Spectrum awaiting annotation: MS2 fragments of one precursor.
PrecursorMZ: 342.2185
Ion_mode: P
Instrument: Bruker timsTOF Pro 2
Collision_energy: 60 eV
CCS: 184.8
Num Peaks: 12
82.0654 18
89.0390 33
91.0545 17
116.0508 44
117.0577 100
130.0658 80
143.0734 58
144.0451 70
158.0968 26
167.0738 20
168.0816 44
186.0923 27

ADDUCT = [M+H]+
FORMULA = C20H27N3O2
SMILES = CCCn1c(C(=O)N(C)CC2CCN(C(C)=O)C2)cc2ccccc21
